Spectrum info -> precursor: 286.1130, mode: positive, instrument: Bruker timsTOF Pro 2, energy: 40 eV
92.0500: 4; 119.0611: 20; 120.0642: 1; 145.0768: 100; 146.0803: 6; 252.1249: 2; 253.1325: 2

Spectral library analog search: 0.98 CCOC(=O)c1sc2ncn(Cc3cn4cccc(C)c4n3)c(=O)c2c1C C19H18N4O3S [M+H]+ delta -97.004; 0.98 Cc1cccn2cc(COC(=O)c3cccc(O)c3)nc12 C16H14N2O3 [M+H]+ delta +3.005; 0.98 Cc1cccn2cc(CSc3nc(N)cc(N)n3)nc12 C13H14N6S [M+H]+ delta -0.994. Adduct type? [M+H]+. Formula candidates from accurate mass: C10H18ClF2N3O2 (+0.6 ppm), C11H16FN5OS (-0.8 ppm), C9H19NO9 (-0.9 ppm), C14H15N5S (+3.2 ppm); 27 CHNOPSFCl formulas within 10 ppm. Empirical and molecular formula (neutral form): C14H15N5S. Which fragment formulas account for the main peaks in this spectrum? 145.0768 C9H9N2+, 119.0611 C7H7N2+. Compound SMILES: Cc1cc(N)nc(SCc2cn3cccc(C)c3n2)n1.
